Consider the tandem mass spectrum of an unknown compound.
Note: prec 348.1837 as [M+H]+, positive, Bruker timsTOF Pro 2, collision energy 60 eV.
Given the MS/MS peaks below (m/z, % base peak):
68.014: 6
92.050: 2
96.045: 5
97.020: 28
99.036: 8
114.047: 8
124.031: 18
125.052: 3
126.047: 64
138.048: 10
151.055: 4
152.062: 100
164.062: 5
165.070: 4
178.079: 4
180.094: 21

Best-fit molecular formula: C17H22FN5O2. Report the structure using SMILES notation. CCc1noc(C)c1C(=O)N(C)C1CCCN(c2ncc(F)cn2)C1.
